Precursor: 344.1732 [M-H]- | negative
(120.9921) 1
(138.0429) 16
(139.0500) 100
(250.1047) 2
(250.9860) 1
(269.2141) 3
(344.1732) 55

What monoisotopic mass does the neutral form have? 345.1801. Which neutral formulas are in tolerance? C17H23N5O3 (+1.1 ppm), C17H31NO2S2 (+2.5 ppm), C11H25F2N5O5 (-5.5 ppm); 36 CHNOPSFCl formulas within 10 ppm. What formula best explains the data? C17H23N5O3. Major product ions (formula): 139.0500 C6H7N2O2-. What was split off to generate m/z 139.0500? C11H15N3O. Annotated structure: CCN1C(=O)CC(C(=O)Nc2c(C)noc2C)C1c1cnn(C)c1C. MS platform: Bruker timsTOF Pro 2. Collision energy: 20 eV. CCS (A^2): 204.2.
